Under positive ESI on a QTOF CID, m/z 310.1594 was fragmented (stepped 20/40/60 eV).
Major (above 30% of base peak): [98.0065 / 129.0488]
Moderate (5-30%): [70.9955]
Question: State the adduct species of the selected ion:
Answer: [M+H]+
Question: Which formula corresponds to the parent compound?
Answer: C15H23N3O2S
Question: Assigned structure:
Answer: C1C(NC(=O)N(C)Cc2cscn2)CCOC12CCCC2
